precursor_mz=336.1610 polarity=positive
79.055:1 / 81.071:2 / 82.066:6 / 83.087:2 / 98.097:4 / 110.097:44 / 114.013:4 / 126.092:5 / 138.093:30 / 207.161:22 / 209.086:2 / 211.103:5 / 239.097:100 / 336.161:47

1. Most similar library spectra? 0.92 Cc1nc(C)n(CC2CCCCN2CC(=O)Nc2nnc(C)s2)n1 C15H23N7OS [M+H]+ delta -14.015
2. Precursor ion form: [M+H]+
3. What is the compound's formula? C14H21N7OS
4. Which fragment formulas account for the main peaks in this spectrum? 239.097 C10H15N4OS+, 207.161 C11H19N4+, 138.093 C8H12NO+, 110.097 C7H12N+, 82.066 C5H8N+
5. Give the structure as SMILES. Cc1nc(C)n(CC2CCCCN2CC(=O)Nc2nncs2)n1
6. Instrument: Bruker timsTOF Pro 2
7. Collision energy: 20/40/60 eV combined
8. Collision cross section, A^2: 174.7
